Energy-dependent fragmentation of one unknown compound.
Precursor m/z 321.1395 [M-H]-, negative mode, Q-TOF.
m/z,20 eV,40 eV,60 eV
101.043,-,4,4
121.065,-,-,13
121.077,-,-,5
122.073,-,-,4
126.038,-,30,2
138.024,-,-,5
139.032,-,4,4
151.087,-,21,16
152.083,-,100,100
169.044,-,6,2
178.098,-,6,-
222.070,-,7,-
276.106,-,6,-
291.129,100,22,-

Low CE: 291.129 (C14H19N4OS-) most intense. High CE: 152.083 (C7H10N3O-) most intense.
fragments: 291.129 C14H19N4OS-; 152.083 C7H10N3O-; 151.087 C8H11N2O-; 126.038 C6H8NS-
formula: C15H22N4O2S
smiles: COCc1nc(C)cc(NC(CO)c2csc(C(C)C)n2)n1
